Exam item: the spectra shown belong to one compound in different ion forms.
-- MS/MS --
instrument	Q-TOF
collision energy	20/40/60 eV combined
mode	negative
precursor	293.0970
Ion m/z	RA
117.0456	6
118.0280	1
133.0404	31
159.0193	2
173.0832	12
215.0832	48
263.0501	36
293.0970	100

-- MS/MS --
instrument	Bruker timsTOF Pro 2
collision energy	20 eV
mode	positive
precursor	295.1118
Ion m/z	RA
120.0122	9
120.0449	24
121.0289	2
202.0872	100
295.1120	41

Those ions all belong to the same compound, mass 294.1043 from 293.0970 as [M-H]-, 294.1045 from 295.1118 as [M+H]+.
Q: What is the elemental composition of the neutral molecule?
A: C14H18N2O3S
Q: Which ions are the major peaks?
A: from the [M+H]+ precursor, 202.0872 C12H12NO2+; 120.0449 C7H6NO+; 120.0122 C3H6NO2S+
Q: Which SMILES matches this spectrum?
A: CC1CC1C(=O)Nc1ccc(C(=O)N=S(C)(C)=O)cc1
